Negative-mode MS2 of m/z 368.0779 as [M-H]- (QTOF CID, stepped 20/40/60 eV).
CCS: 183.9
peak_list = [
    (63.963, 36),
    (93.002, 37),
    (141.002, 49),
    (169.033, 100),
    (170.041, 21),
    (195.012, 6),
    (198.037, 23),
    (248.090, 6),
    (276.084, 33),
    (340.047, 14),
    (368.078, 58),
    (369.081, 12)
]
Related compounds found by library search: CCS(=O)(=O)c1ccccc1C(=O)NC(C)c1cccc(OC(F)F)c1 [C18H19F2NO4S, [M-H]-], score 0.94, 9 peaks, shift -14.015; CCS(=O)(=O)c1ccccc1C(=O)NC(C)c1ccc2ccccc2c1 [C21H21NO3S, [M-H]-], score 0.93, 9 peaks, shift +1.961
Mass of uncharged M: 369.0846
What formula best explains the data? C17H17F2NO4S
What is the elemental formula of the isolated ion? C17H16F2NO4S-
Fragment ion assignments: 276.084 C15H12F2NO2-; 169.033 C8H9O2S-; 141.002 C6H5O2S-; 93.002 C2H5O2S-; 63.963 O2S-
2D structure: O=S(=O)(CC)c1ccccc1C(=O)NCc1ccc(OC(F)F)cc1
